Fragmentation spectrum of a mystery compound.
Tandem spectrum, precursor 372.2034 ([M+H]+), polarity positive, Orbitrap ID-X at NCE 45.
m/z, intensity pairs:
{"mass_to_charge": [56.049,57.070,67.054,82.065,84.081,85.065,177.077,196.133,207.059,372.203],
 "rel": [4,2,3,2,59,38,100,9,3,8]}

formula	C19H25N5O3
groups	amide, pyrrolidine
smiles	O=C(C1CCCCO1)N1CCC(COc2ccc3nnc(C4CC4)n3n2)C1
